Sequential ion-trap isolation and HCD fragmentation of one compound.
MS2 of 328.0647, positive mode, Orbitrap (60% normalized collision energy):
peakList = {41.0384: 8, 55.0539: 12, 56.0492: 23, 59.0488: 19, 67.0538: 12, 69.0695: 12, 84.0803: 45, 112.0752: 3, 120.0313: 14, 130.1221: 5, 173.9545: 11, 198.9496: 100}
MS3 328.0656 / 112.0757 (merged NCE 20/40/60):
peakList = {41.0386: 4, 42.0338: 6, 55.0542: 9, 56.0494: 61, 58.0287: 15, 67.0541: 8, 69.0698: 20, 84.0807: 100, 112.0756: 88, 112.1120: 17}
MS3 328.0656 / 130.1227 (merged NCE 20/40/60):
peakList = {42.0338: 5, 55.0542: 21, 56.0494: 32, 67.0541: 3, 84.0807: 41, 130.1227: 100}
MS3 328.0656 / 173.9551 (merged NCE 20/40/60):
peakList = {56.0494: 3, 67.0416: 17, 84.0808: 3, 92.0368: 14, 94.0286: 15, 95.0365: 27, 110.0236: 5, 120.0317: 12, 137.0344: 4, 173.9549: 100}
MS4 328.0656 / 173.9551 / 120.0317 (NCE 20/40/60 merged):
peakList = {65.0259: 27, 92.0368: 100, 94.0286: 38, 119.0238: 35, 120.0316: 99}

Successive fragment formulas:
C13H19BrN3O2+, minus C7H9BrN2O gives C6H10NO+
C13H19BrN3O2+, minus C6H3BrN2O gives C7H16NO+
Q: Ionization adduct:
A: [M+H]+
Q: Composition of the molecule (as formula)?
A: C13H18BrN3O2
Q: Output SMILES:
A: CCOCC1CCN(C(=O)Nc2ccncc2Br)C1
